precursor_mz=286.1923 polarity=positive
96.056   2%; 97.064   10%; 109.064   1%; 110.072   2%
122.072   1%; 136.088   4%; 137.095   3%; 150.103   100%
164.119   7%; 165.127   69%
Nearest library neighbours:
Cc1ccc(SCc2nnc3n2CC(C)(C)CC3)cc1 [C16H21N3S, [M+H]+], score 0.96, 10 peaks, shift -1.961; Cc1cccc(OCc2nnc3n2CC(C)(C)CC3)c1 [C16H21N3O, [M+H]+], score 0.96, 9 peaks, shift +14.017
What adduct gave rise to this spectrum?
[M+H]+
Formula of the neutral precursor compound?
C17H23N3O
Best-matching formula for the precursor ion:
C17H24N3O+
Major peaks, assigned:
164.119 C9H14N3+; 150.103 C8H12N3+; 136.088 C7H10N3+
Candidate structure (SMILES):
Cc1ccc(C)c(OCc2nnc3n2CC(C)(C)CC3)c1
Which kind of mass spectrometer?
Bruker timsTOF Pro 2
Collision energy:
40 eV
CCS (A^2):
171.9
